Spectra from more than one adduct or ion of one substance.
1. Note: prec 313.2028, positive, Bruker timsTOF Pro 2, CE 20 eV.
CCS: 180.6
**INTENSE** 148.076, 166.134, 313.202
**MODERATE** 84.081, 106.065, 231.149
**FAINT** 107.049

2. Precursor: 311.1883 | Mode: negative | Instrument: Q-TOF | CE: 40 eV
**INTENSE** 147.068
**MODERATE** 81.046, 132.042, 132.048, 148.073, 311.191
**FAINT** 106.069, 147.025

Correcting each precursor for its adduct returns 312.1955 from 313.2028 as [M+H]+, 312.1956 from 311.1883 as [M-H]-.
{"formula": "C18H24N4O", "fragments": "from the [M-H]- precursor, 132.048 C8H6NO-, 81.046 C4H5N2-", "smiles": "CC(=O)Nc1ccc(CN2CCCC(n3cc(C)cn3)C2)cc1"}
